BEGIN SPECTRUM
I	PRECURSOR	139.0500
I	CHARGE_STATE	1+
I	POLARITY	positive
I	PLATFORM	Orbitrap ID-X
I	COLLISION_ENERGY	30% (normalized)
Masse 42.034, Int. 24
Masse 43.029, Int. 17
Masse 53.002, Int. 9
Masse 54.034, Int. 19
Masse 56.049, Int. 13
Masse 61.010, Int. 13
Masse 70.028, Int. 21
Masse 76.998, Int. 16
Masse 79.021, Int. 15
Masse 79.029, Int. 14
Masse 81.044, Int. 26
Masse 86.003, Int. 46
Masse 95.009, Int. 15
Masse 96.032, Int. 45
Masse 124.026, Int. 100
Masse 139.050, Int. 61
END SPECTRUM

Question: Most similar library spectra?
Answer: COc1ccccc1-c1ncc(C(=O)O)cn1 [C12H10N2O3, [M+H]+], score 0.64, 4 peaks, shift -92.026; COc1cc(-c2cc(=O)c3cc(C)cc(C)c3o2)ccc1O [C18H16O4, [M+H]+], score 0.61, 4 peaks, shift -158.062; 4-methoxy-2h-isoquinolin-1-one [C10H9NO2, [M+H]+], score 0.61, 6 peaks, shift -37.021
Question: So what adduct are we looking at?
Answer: [M+H-H2O]+
Question: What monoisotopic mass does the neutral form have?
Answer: 156.0535
Question: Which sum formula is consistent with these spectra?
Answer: C6H8N2O3
Question: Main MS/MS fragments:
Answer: 124.026 C5H4N2O2+; 96.032 C4H4N2O+; 81.044 C4H5N2+; 79.029 C4H3N2+
Question: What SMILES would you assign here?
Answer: COc1cc(C(=O)O)nn1C
